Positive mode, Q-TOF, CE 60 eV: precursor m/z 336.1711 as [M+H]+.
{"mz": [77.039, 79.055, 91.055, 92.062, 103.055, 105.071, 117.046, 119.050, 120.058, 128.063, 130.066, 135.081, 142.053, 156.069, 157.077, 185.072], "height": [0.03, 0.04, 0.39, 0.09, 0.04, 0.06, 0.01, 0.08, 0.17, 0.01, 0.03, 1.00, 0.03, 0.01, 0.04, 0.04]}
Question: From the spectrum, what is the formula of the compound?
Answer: C20H21N3O2
Question: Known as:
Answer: N-[(4-methoxy-3-methylphenyl)methyl]-4-(4-methyl-1H-pyrazol-1-yl)benzamide
Question: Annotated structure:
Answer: COc1ccc(CNC(=O)c2ccc(-n3cc(C)cn3)cc2)cc1C
